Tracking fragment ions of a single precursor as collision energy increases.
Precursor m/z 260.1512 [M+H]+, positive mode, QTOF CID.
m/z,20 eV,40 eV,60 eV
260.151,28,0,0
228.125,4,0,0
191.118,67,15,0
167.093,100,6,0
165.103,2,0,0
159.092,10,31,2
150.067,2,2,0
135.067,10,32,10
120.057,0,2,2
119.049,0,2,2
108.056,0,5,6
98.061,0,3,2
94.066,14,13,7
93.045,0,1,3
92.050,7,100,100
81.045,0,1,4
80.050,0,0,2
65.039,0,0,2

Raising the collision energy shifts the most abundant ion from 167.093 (C7H11N4O+) to 92.050 (C6H6N+).
{"fragments": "191.118 C11H15N2O+; 167.093 C7H11N4O+; 159.092 C10H11N2+; 135.067 C6H7N4+; 94.066 C6H8N+; 92.050 C6H6N+", "formula": "C13H17N5O", "smiles": "n1cnc(C2CC(OC)CN2Cc2cccnc2)[nH]1"}
